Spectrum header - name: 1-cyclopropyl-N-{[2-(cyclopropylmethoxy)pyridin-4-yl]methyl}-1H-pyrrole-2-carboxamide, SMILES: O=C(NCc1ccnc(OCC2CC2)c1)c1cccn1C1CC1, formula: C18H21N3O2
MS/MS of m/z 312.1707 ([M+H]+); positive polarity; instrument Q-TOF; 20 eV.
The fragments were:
big peaks (> 30 %)	258.1243 [C14H16N3O2+]
mid-size peaks (5–30 %)	108.0818 [C7H10N+], 134.0609 [C8H8NO+], 151.0511 [C7H7N2O2+], 312.1719 [C18H22N3O2+]
small peaks (≤ 5 %)	120.0815 [C8H10N+], 162.1283, 165.1032 [C9H13N2O+]
